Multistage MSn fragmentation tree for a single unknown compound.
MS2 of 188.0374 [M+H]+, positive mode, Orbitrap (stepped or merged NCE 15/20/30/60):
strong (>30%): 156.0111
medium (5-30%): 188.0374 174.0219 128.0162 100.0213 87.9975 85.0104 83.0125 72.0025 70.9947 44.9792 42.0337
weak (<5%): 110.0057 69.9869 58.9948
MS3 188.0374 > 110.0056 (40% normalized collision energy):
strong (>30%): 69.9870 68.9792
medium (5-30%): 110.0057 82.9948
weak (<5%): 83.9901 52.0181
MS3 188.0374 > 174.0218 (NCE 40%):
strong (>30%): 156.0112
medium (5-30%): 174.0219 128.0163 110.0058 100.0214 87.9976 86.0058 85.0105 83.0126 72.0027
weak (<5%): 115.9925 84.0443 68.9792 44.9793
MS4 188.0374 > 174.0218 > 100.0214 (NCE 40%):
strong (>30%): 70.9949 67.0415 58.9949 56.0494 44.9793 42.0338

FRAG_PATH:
C7H10NO3S+ -(C2H6O3)-> C5H4NS+
C7H10NO3S+ -(CH2)-> C6H8NO3S+ -(C2H2O3)-> C4H6NS+
1. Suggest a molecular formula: C7H9NO3S
2. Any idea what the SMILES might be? n1c(COC)sc(C(=O)O)c1C
